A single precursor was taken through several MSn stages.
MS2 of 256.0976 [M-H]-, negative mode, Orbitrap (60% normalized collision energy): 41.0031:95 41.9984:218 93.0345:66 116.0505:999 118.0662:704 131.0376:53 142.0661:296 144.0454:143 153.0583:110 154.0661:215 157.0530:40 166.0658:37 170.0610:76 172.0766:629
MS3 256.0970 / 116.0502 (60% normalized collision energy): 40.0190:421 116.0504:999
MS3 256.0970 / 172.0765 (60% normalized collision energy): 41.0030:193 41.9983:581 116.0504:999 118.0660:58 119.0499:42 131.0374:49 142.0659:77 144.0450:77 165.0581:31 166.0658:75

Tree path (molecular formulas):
C15H14NO3-, minus C7H8O3 gives C8H6N-
C15H14NO3-, minus C4H4O2 gives C11H10NO-
Elemental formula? C15H15NO3
Assigned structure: O=C(O)C1CN(C(=O)C2CC23CC3)c2ccccc21
